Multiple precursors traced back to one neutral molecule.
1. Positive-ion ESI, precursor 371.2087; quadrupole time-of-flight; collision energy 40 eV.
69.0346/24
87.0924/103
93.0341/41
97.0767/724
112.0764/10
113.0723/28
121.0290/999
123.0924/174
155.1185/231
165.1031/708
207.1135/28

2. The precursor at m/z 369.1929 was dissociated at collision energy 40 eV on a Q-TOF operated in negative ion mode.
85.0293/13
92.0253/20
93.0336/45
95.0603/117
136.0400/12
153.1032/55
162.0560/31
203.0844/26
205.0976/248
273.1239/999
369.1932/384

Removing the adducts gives 370.2014 from 371.2087 as [M+H]+; 370.2002 from 369.1929 as [M-H]-.
Formula: C20H26N4O3
Fragments: from the [M+H]+ precursor, 165.1031 C9H13N2O+, 155.1185 C8H15N2O+, 123.0924 C7H11N2+, 121.0290 C7H5O2+, 97.0767 C5H9N2+
Name: 3-(3,5-dimethyl-1H-pyrazol-1-yl)-1-[4-(4-hydroxybenzoyl)piperazin-1-yl]butan-1-one
Smiles: Cc1cc(C)n(C(C)CC(=O)N2CCN(C(=O)c3ccc(O)cc3)CC2)n1
